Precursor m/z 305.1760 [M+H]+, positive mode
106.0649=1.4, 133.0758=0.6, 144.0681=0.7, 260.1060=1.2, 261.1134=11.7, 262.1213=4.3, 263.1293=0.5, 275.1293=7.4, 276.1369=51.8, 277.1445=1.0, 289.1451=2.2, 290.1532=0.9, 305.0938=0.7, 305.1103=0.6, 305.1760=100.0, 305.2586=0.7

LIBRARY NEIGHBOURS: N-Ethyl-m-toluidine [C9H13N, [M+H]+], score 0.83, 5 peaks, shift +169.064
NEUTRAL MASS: 304.1688
CANDIDATE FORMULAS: C19H20N4 (-0.2 ppm), C11H24N6O2S (+1.9 ppm), C16H21FN4O (-4.0 ppm), C8H23ClF2N8 (-4.9 ppm); 10 CHNOPSFCl formulas within 5 ppm
FORMULA: C19H20N4
FRAGMENTS: 276.1369 C17H16N4+; 275.1293 C17H15N4+; 261.1134 C16H13N4+
RDBE: 12
GROUPS: benzene ring; imidazole
SMILES: CCCc1nc2c(C)cc(-c3nc4ccccc4n3C)cc2[nH]1
INSTRUMENT: Orbitrap ID-X
COLLISION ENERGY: stepped or merged NCE 20/60/75
